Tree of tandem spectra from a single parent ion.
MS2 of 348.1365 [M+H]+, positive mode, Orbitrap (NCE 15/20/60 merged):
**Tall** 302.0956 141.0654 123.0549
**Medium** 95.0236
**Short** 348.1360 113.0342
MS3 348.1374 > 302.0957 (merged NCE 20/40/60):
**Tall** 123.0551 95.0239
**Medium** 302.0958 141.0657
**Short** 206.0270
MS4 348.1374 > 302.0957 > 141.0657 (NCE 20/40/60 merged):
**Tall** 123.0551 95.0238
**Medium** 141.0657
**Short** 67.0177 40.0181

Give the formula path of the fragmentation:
C17H22N3O3S+ -(C2H6O)-> C15H16N3O2S+
Q: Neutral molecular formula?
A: C17H21N3O3S
Q: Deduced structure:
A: CCOC(=O)c1c(NC(=O)c2ccn(CC)n2)sc2c1CCCC2
